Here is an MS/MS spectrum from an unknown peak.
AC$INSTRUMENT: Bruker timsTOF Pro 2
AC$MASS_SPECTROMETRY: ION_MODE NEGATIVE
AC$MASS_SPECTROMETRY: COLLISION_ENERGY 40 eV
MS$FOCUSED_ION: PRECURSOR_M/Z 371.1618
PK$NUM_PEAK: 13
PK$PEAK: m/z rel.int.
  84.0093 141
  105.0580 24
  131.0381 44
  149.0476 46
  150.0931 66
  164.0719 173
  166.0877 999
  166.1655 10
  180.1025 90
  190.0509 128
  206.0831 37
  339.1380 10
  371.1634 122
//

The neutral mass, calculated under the [M-H]- assumption, is 371.1618 + 1.0073 = 372.1691 Da.
10 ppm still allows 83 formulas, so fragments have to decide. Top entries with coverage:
C13H24N8O3S -0.4 ppm, 99%
C20H24N2O5 +1.5 ppm, 99%
C17H25FN2O6 -1.6 ppm, 99%
C15H25ClN6O3 +3.8 ppm, 99%
Result: C20H24N2O5 (+1.5 ppm, RDBE 10). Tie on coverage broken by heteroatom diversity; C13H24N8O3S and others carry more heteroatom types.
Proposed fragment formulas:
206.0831 C11H12NO3-, loss of C9H11NO2
190.0509 C10H8NO3-, loss of C10H15NO2
180.1025 C10H14NO2-, loss of C10H9NO3
166.0877 C9H12NO2-, loss of C11H11NO3
164.0719 C9H10NO2-, loss of C11H13NO3
150.0931 C9H12NO-, loss of C11H11NO4
131.0381 C8H5NO-, loss of C12H18NO4
84.0093 C3H2NO2-, loss of C17H21NO3
The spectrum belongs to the C20H24N2O5 compound COC(=O)c1ccc(C)c(NC(=O)CN2C(=O)CC3(CCCCC3)C2=O)c1.
